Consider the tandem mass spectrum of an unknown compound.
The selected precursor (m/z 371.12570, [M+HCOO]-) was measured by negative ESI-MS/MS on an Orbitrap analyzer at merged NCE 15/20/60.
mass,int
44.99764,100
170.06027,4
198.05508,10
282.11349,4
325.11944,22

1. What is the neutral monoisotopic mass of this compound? 326.1267
2. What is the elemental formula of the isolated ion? C19H19N2O6-
3. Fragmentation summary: 325.11944 C18H17N2O4-, 282.11349 C17H16NO3-, 198.05508 C12H8NO2-
4. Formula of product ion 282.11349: C17H16NO3-
5. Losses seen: CH2O2 (formic acid from the adduct) to 325.11944
6. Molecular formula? C18H18N2O4
7. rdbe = 11
8. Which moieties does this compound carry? amide; benzene ring
9. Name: 1-METHYL-4-OXO-N-[(OXOLAN-2-YL)METHYL]-1H,4H-CHROMENO[4,3-B]PYRROLE-2-CARBOXAMIDE
10. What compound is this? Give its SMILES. Cn1c(C(=O)NCC2CCCO2)cc2c(=O)oc3ccccc3c21
